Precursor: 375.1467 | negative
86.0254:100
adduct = [M-H]-
formula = C21H20N4O3
fragments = 86.0254 C3H4NO2-
smiles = Cc1nc2ccc(C(=O)Nc3ccc(CN4CCOC4=O)cc3)cc2nc1C
name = 2,3-dimethyl-N-{4-[(2-oxo-1,3-oxazolidin-3-yl)methyl]phenyl}quinoxaline-6-carboxamide
instrument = Bruker timsTOF Pro 2
collision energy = 40 eV
ccs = 205.2
